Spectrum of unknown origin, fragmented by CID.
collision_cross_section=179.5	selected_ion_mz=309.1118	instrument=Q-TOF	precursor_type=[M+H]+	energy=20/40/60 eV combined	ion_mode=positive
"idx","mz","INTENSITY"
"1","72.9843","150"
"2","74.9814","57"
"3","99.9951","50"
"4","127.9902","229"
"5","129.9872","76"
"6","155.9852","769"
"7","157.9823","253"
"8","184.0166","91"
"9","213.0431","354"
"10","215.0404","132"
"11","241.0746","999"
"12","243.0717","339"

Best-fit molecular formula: C14H17ClN4O2
Resolved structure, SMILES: CCOc1ncc(C(=O)NC(C)Cn2ccnc2)cc1Cl
